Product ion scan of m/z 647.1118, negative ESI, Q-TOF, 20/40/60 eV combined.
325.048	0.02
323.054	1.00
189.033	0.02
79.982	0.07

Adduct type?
[2M-H]-
Which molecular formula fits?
C14H16N2O3S2
Assign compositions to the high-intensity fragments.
79.982 H2NO2S-
Structure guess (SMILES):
NS(=O)(=O)CC1CCN(C(=O)c2cc3ccccc3s2)C1
